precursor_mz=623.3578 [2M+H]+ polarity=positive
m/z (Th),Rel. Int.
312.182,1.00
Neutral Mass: 311.1746
Formula: C17H21N5O
Fragments: 312.182 C17H22N5O+
Instrument: Bruker timsTOF Pro 2
Collision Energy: 20 eV
Ccs: 246.9
